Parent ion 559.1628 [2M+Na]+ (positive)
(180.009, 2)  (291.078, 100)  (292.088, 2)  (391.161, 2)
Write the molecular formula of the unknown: C12H16N2O3S. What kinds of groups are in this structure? carboxylic acid, amide, piperidine, thiazole. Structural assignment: Cc1nc(C(=O)N2CCCC(C(=O)O)C2)c(C)s1. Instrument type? Bruker timsTOF Pro 2. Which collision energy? 40 eV. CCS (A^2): 220.9.
